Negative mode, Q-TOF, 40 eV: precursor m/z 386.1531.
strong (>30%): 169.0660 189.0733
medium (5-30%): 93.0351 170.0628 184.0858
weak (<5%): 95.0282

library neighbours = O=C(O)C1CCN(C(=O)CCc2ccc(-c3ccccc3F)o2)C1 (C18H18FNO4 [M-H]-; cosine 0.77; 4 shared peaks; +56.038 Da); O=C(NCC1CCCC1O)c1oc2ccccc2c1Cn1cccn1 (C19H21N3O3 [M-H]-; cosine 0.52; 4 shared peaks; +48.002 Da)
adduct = [M+HCOO]-
neutral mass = 341.1540
formula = C19H20FN3O2
groups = amide; benzene ring; furan; imidazole; aryl fluoride
smiles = O=C(CCc1ccc(-c2ccccc2F)o1)NCCCn1ccnc1
